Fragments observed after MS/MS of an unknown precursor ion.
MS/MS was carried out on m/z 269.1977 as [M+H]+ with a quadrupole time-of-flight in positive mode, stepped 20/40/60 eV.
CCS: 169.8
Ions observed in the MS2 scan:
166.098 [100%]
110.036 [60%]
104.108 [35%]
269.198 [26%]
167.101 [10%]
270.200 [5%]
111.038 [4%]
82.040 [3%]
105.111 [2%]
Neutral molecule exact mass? 268.1899
Base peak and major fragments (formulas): 166.098 C8H12N3O+, 110.036 C4H4N3O+, 104.108 C5H14NO+
Which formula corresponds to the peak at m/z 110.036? C4H4N3O+
Chemical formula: C13H24N4O2
Identify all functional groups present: alcohol, urea, pyrazole
Molecular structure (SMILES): CC(C)Cn1cc(NC(=O)N(CCO)C(C)C)cn1
